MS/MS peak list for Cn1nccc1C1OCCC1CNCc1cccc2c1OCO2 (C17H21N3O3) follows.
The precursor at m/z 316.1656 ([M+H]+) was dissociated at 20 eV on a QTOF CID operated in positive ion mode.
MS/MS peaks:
153.1031 = 1.00
135.0449 = 0.83
164.0713 = 0.34
287.1394 = 0.18
316.1654 = 0.15
